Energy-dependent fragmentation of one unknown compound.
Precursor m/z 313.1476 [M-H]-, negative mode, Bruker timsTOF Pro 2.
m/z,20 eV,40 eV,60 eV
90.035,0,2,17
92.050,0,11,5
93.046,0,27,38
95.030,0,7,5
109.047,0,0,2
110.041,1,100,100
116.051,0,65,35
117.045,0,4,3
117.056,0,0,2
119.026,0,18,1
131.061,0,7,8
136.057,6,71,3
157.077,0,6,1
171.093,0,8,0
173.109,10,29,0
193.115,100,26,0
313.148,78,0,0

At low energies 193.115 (C11H14FN2-) dominates the spectrum; 110.041 (C6H5FN-) does so at high energies.
Q: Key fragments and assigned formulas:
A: 193.115 C11H14FN2-, 173.109 C11H13N2-, 136.057 C8H7FN-, 119.026 C6H3N2O-, 116.051 C8H6N-, 110.041 C6H5FN-, 93.046 C5H5N2-, 92.050 C6H6N-
Q: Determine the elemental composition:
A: C17H19FN4O
Q: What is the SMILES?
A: CC1CN(C(=O)Nc2cccnc2)CCN1c1ccccc1F
